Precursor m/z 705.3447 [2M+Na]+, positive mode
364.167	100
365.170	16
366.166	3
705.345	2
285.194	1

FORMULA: C16H27N3O3S
PRECURSOR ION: C32H54N6NaO6S2+
SMILES: CC12CC3CC(C1)CC(C(=O)N1CCN(S(N)(=O)=O)CC1)(C3)C2
NAME: 4-(3-methyladamantane-1-carbonyl)piperazine-1-sulfonamide
INSTRUMENT: Bruker timsTOF Pro 2
COLLISION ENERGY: stepped 20/40/60 eV
CCS: 252.7
